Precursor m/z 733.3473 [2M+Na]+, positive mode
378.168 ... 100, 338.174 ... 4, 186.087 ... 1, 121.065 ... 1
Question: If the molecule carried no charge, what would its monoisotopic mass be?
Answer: 355.1784
Question: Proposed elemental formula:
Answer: C21H25NO4
Question: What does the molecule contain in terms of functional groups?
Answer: amide; alcohol; methoxy; benzene ring
Question: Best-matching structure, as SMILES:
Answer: COc1ccccc1CN(CCO)C(=O)c1ccc2c(c1)C(C)(C)CO2
Question: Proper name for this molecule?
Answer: N-(2-hydroxyethyl)-N-[(2-methoxyphenyl)methyl]-3,3-dimethyl-2,3-dihydro-1-benzofuran-5-carboxamide
Question: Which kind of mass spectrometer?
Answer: Bruker timsTOF Pro 2
Question: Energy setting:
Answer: 60 eV
Question: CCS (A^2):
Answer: 277.9
